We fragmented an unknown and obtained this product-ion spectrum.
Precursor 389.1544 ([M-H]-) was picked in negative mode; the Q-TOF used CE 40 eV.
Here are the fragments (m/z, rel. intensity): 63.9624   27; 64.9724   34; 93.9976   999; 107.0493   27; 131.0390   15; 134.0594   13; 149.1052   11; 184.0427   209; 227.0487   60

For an [M-H]- ion, the uncharged species has mass 389.1544 + 1.0073 = 390.1617 Da.
Elemental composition C20H26N2O4S (+0.9 ppm, RDBE 9), picked from 117 formulas within 10 ppm.
Consistent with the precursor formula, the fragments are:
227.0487 C9H11N2O3S-, loss of C11H14O
184.0427 C8H10NO2S-, loss of C12H15NO2
93.9976 CH4NO2S-, loss of C19H21NO2
Cleavage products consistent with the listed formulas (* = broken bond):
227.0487 *NC(=O)c1cc(S(=O)(=O)NC)ccc1C
184.0427 *c1cc(S(=O)(=O)NC)ccc1C
93.9976 *S(=O)(=O)NC
Final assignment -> 2-methyl-N-[(2-methyl-4-propoxyphenyl)methyl]-5-(methylsulfamoyl)benzamide, C20H26N2O4S, CCCOc1ccc(CNC(=O)c2cc(S(=O)(=O)NC)ccc2C)c(C)c1
